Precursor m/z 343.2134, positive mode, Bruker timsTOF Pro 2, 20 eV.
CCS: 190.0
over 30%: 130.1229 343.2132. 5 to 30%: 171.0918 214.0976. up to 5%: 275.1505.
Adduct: [M+H]+
Formula: C19H26N4O2
Groups: urea, benzene ring, morpholine, pyrazole
Smiles: CCC1(C)CN(C(=O)NCc2cccc(-c3cnn(C)c3)c2)CCO1
